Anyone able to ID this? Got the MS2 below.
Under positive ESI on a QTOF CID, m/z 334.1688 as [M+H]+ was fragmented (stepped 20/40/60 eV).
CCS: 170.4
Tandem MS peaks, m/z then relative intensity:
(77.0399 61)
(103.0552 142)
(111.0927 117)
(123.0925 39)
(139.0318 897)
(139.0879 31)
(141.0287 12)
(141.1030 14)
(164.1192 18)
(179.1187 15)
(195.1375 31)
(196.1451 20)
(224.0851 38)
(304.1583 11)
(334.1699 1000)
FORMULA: C18H24ClN3O
SMILES: Cc1ccc(CNC2CCOC2c2c(C)nn(C)c2C)cc1Cl
NAME: rac-(2R,3S)-N-[(3-chloro-4-methylphenyl)methyl]-2-(1,3,5-trimethyl-1H-pyrazol-4-yl)oxolan-3-amine
